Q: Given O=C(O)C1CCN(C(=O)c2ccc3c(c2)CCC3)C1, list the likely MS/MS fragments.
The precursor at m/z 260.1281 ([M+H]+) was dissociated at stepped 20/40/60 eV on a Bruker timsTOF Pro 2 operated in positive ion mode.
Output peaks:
91.0555 [14] [C7H7+] 115.0555 [33] [C9H7+] 117.0712 [25] [C9H9+] 145.0661 [100] [C10H9O+] 260.1290 [25] [C15H18NO3+]
Ion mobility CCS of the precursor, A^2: 161.5
